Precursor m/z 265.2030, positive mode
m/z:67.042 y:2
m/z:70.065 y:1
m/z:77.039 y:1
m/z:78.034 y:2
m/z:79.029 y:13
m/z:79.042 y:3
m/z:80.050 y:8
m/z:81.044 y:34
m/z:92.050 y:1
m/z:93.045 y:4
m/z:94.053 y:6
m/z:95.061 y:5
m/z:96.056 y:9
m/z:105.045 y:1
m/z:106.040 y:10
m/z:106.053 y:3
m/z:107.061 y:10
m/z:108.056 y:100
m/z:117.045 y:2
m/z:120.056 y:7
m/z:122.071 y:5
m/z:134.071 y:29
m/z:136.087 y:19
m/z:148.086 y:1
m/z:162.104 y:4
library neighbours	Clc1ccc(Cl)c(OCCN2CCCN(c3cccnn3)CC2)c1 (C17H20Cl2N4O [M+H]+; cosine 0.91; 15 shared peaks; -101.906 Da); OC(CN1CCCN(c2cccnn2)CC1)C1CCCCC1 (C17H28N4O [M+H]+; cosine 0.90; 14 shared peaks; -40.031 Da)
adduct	[M+H]+
formula	C14H24N4O
fragments	134.071 C7H8N3+; 108.056 C5H6N3+; 81.044 C4H5N2+
groups	alcohol; tertiary amine
smiles	CC(C)C(O)CN1CCCN(c2cccnn2)CC1
instrument	Bruker timsTOF Pro 2
collision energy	60 eV
ccs	158.3
